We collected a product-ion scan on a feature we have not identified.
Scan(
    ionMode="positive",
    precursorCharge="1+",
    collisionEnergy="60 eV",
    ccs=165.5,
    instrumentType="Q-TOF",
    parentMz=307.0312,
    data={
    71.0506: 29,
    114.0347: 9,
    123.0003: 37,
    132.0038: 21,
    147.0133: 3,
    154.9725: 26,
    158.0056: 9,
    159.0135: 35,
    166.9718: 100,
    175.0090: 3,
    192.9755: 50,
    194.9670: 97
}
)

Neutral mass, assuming [M+H]+: 307.0312 - 1.0073 = 306.0239 Da.
Formula: C14H11ClN2O2S, +3.1 ppm, RDBE 10 (one of 84 candidates at 10 ppm).
Subformula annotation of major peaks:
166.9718 C8H4ClS+, loss of C6H8N2O2
132.0038 C8H4S+, loss of C6H8ClN2O2
71.0506 C4H7O+, loss of C10H5ClN2OS
Substructure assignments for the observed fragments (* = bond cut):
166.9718 *c1sc2ccccc2c1Cl
132.0038 *c1sc2ccccc2c1*
71.0506 *C1CCCO1
The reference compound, c1(-c2sc3ccccc3c2Cl)nnc(C2CCCO2)o1, has the formula C14H11ClN2O2S.
